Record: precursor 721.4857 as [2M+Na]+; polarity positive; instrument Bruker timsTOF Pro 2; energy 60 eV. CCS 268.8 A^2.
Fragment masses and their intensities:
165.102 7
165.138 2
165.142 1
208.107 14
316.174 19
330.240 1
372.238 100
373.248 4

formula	C18H31N5O2
smiles	CNC(=O)C1CCCN(C(=O)NC(C)c2cn(C(C)(C)C)nc2C)C1
